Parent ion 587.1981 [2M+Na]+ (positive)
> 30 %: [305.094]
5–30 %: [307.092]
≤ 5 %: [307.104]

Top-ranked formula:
C13H18N2O3S
Instrument:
Bruker timsTOF Pro 2
Collision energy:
40 eV
CCS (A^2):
242.3
